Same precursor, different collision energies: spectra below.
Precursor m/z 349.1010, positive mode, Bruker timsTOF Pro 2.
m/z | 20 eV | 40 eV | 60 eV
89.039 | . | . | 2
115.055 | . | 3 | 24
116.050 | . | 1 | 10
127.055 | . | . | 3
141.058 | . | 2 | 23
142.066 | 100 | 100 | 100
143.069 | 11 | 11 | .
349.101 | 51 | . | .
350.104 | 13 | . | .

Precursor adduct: [M+H]+
Exercise: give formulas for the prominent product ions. 142.066 C10H8N+; 141.058 C10H7N+
Neutral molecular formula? C20H16N2O2S
Best-matching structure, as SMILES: O=S(=O)(NCc1cccc2cccnc12)c1ccc2ccccc2c1
